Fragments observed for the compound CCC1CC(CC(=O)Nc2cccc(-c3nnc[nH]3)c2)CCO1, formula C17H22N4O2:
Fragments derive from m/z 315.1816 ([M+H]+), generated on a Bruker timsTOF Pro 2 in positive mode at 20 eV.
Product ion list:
strong (>30%): 161.0825 315.1820
medium (5-30%): 297.1714 155.1072 187.0619 111.0808
weak (<5%): 95.0859 285.1715 109.1018
